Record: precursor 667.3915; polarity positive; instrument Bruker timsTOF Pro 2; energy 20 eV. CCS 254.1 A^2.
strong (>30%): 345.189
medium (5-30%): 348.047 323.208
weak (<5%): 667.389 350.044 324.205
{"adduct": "[2M+Na]+", "formula": "C16H26N4O3"}
